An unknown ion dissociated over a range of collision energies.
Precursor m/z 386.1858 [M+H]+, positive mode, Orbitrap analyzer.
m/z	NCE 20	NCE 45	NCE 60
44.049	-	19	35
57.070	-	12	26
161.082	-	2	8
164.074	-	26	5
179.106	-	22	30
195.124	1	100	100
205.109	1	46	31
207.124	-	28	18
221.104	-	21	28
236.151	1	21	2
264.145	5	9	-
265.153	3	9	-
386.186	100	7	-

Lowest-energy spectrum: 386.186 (C16H28N5O4S+) on top. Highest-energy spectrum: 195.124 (C9H15N4O+) on top.
Fragments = 236.151 C11H18N5O+, 221.104 C10H13N4O2+, 207.124 C10H15N4O+, 205.109 C10H13N4O+, 195.124 C9H15N4O+, 164.074 C6H14NO2S+, 57.070 C4H9+, 44.049 C2H6N+
Formula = C16H27N5O4S
Smiles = C1CN(c2ccnc(CNC(=O)CN(C)S(=O)(=O)CCCC)n2)CCO1
